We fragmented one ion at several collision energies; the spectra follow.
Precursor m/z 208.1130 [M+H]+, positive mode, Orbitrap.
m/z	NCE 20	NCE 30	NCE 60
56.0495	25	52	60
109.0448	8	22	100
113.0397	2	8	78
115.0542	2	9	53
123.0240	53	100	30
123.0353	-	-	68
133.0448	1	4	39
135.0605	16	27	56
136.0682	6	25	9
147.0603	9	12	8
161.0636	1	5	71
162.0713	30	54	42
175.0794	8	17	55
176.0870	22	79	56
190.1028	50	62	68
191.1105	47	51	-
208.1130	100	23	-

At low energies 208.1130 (C12H15FNO+) dominates the spectrum; 109.0448 (C7H6F+) does so at high energies.
Question: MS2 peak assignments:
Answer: 191.1105 C12H14FN+; 190.1028 C12H13FN+; 176.0870 C11H11FN+; 175.0794 C11H10FN+; 162.0713 C10H9FN+; 161.0636 C10H8FN+; 147.0603 C10H8F+; 136.0682 C9H9F+
Question: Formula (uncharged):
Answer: C12H14FNO
Question: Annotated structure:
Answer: CCC(=NO)C(C)=Cc1ccc(F)cc1
